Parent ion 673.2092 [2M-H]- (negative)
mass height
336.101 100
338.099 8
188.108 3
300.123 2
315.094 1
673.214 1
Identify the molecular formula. C17H20ClNO4
Label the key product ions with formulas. 336.101 C17H19ClNO4-, 188.108 C12H14NO-
Structure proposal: O=C(NCC1(c2ccccc2Cl)CCOCC1)C1CC1C(=O)O
Name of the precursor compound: 2-({[4-(2-chlorophenyl)oxan-4-yl]methyl}carbamoyl)cyclopropane-1-carboxylic acid
Which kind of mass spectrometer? Bruker timsTOF Pro 2
Which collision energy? 20/40/60 eV combined
Collision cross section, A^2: 244.1
